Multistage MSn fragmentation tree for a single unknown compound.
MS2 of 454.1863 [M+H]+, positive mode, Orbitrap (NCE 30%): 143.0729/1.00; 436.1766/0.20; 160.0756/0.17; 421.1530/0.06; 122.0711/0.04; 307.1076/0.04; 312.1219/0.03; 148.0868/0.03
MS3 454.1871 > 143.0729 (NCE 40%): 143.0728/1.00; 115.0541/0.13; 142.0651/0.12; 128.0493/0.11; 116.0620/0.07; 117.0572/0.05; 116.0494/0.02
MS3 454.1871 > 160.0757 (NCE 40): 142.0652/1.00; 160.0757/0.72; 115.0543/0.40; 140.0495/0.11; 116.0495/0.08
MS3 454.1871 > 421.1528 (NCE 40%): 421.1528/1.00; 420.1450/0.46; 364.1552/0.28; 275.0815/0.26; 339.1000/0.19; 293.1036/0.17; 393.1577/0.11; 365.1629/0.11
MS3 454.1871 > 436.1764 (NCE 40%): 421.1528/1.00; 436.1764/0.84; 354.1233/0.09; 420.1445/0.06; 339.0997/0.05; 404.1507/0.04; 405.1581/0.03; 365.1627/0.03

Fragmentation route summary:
C26H24N5O3+ -(C16H15N4O3)-> C10H9N+
C26H24N5O3+ -(C16H14N4O2)-> C10H10NO+
C26H24N5O3+ -(CH5O)-> C25H19N5O2+
C26H24N5O3+ -(H2O)-> C26H22N5O2+
{"formula": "C26H23N5O3", "smiles": "COc1ccc(NC(=O)c2cc(C)nc3cc(C)nn23)cc1OCc1ccc2ccccc2n1"}
